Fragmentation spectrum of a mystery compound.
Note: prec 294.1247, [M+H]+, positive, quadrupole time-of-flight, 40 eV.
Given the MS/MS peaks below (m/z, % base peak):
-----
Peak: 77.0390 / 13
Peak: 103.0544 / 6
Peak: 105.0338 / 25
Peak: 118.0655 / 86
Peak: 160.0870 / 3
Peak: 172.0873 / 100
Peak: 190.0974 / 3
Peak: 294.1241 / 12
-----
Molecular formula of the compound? C17H15N3O2
Propose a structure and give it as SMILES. Cn1c(COC(=O)c2ccccc2)nnc1-c1ccccc1
Identify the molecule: (4-methyl-5-phenyl-4H-1,2,4-triazol-3-yl)methyl benzoate
